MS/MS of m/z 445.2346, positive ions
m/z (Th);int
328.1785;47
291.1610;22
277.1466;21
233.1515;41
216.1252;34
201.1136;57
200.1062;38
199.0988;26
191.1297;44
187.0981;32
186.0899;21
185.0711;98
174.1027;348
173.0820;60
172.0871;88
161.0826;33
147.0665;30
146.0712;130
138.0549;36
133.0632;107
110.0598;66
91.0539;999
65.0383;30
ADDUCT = [M+H]+
NEUTRAL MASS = 444.2274
CANDIDATE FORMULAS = C25H28N6O2 (-0.1 ppm), C20H29ClN10 (+1.8 ppm), C24H32F4O3 (-3.2 ppm), C14H31ClF2N10O2 (-3.3 ppm), C21H36ClF3O4 (+4.3 ppm); 69 CHNOPSFCl formulas within 5 ppm
FORMULA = C25H28N6O2
RDBE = 15
CLASS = Piperidines
SMILES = Cc1noc(C)c1CC(=O)N1CCCC2(C1)Nc1cccnc1N=C2NCc1ccccc1
INSTRUMENT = Orbitrap ID-X
COLLISION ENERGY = NCE 60
